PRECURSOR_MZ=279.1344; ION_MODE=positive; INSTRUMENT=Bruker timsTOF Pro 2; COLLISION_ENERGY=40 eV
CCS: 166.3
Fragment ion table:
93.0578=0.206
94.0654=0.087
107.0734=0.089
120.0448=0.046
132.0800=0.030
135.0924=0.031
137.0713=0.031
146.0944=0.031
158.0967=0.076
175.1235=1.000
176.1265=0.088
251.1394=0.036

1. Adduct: [M+H]+
2. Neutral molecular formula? C14H18N2O4
3. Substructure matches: carboxylic acid, amide, methoxy, pyridine, pyrrolidine
4. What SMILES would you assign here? COCC1(C(=O)O)CCCN1C(=O)c1ccnc(C)c1
